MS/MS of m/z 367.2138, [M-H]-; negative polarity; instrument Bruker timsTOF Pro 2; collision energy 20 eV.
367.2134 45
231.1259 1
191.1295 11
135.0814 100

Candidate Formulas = C21H28N4O2 (-0.4 ppm), C13H32N6O4S (+1.4 ppm), C20H33ClN2O2 (-5.4 ppm), C14H33N4O5P (+6.0 ppm); 38 CHNOPSFCl formulas within 10 ppm
Formula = C21H28N4O2
Fragments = 191.1295 C10H15N4-, 135.0814 C9H11O-
Groups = amide; benzene ring; piperidine
Smiles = n1c(C2CCCN(C(=O)COc3c(C)cc(C)cc3C)C2)n[nH]c1C1CC1
